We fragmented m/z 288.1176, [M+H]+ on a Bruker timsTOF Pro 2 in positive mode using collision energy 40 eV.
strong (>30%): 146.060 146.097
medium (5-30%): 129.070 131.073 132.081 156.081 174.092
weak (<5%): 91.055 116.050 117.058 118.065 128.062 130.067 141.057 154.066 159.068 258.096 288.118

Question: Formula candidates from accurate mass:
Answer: C15H17N3OS (+3.8 ppm), C9H17ClF3N5 (-7.4 ppm), C12H13N7O2 (-9.6 ppm); 30 CHNOPSFCl formulas within 10 ppm
Question: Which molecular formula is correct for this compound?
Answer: C15H17N3OS
Question: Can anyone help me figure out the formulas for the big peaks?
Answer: 156.081 C11H10N+, 146.097 C10H12N+, 146.060 C9H8NO+
Question: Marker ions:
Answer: 91.055 = benzyl/tropylium
Question: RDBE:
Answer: 9
Question: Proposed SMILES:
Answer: CCc1nnsc1C(=O)N1CCCc2cc(C)ccc21
Question: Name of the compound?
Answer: 1-(4-ethyl-1,2,3-thiadiazole-5-carbonyl)-6-methyl-1,2,3,4-tetrahydroquinoline
